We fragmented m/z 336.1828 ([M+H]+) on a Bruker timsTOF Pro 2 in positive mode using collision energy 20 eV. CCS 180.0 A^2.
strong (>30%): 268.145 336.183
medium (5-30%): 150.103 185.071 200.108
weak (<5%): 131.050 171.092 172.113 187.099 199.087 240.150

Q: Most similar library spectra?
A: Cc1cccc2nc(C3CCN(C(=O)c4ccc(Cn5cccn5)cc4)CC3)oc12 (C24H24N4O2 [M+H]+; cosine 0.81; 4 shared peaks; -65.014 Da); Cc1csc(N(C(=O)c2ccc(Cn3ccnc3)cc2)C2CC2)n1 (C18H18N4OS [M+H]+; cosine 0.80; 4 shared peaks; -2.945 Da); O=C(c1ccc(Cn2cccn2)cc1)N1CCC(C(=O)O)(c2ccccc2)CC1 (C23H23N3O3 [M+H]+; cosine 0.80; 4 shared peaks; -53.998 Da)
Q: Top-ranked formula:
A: C19H21N5O
Q: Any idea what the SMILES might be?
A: O=C(c1ccc(Cn2ccnc2)cc1)N1CCCC1Cn1cccn1
Q: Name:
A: 1-[(1-{4-[(1H-imidazol-1-yl)methyl]benzoyl}pyrrolidin-2-yl)methyl]-1H-pyrazole
